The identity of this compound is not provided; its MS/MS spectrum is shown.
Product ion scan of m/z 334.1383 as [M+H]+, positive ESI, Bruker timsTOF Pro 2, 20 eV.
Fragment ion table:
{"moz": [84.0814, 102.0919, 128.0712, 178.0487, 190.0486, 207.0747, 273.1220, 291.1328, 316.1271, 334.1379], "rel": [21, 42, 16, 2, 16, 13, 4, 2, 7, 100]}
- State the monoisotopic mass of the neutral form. 333.1300
- Annotated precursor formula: C14H19F3N3O3+
- Formula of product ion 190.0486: C8H7F3NO+
- Interpret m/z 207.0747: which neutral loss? C6H9NO2
- Formula: C14H18F3N3O3
- Sum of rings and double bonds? 6
- Putative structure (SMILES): O=C(NCc1cccnc1OCC(F)(F)F)N1CCCC(O)C1
